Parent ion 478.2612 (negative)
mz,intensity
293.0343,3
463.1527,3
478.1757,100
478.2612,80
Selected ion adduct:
[M-H]-
Candidate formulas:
C27H34FN5O2 (-2.5 ppm), C19H41ClF3N5OS (+2.6 ppm), C21H41N3O7S (+4.1 ppm); 55 CHNOPSFCl formulas within 5 ppm
What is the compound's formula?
C27H34FN5O2
What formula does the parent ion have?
C27H33FN5O2-
Q: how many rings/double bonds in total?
13
Which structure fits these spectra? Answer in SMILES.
CN1C(=O)C(F)=CC2(C)C3CCC4(C)C(C(=O)NCc5nc6ncccc6[nH]5)CCC4C3CCC12
Which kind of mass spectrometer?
Orbitrap ID-X
Which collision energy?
20% (normalized)
